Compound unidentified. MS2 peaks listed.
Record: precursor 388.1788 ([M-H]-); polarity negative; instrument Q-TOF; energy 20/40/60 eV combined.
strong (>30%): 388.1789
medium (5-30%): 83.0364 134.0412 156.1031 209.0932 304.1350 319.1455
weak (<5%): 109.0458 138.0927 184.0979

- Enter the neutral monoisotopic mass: 389.1863
- Assign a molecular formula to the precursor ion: C19H23FN5O3-
- Peak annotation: 304.1350 C17H19FNO3-; 184.0979 C9H14NO3-; 156.1031 C8H14NO2-; 138.0927 C8H12NO-; 134.0412 C8H5FN-; 109.0458 C7H6F-; 83.0364 C2H3N4-
- The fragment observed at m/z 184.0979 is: C9H14NO3-
- Which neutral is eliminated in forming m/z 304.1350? C2H4N4
- Write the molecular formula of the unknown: C19H24FN5O3
- Index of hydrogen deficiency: 10
- Which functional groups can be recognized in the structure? carboxylic acid; amide; benzene ring; piperidine; aryl fluoride
- Identify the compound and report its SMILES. Cc1nnnn1C(Cc1ccc(F)cc1)C(=O)N1CCCC(CCC(=O)O)C1
